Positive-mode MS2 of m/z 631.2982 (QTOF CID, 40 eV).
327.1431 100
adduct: [2M+Na]+
formula: C15H20N4O3
